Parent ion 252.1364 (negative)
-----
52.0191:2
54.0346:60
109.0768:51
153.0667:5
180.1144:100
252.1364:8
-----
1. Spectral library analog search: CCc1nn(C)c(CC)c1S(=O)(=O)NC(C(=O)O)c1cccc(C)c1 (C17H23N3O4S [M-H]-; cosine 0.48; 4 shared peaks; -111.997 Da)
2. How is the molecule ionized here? [M-H]-
3. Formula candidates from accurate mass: C9H20FN3O4 (-0.4 ppm), C10H24NO4P (-2.4 ppm), C11H24ClNO3 (-3.1 ppm), C12H19N3O3 (+4.1 ppm), C10H21F2N3S (+4.9 ppm)
4. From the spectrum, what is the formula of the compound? C12H19N3O3
5. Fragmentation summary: 180.1144 C9H14N3O-; 109.0768 C6H9N2-; 54.0346 C3H4N-
6. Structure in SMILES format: CCc1cc(C(=O)N(CC)CCC(=O)O)n(C)n1
7. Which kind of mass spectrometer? Orbitrap ID-X
8. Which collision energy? NCE 20/30/60 merged
